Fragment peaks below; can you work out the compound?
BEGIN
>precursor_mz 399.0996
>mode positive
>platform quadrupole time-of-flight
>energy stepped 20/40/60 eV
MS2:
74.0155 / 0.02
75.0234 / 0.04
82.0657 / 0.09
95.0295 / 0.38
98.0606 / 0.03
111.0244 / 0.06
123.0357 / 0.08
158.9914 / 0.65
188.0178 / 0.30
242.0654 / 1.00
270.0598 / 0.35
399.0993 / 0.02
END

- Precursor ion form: [M+H]+
- What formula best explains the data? C18H17F3N2O3S
- What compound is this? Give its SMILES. O=C(Nc1cccc(F)c1F)C1CCN(S(=O)(=O)c2ccccc2F)CC1
- Name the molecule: N-(2,3-difluorophenyl)-1-(2-fluorobenzenesulfonyl)piperidine-4-carboxamide
